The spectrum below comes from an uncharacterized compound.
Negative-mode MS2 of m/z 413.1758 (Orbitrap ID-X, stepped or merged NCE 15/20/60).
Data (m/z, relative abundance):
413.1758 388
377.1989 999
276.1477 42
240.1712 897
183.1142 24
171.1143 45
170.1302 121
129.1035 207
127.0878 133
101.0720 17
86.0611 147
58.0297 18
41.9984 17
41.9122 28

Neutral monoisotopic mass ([M+Cl]-): 413.1758 - 34.9694 = 378.2064 Da
formula_candidates=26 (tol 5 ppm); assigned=C19H27FN4O3; error=-0.8 ppm; rdbe=8
Identify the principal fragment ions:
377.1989 C19H26FN4O3-, loss of hydrogen chloride (ClH)
240.1712 C12H22N3O2-, loss of C7H5ClFNO
171.1143 C8H15N2O2-, loss of C11H12ClFN2O
170.1302 C8H16N3O-, loss of C11H11ClFNO2
129.1035 C6H13N2O-, loss of C13H14ClFN2O2
127.0878 C6H11N2O-, loss of C13H16ClFN2O2
86.0611 C4H8NO-, loss of C15H19ClFN3O2
Structural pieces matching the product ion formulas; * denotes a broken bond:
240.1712 *N1CCCC(C(=O)NCCNC(=O)C(C)C)C1
171.1143 *C(*)C(=O)NCCNC(=O)C(C)C
170.1302 *NCCNC(=O)C1CCCN(*)C1
129.1035 *NCCNC(=O)C(C)C
Identified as CC(C)C(=O)NCCNC(=O)C1CCCN(C(=O)Nc2ccccc2F)C1 (molecular formula C19H27FN4O3).
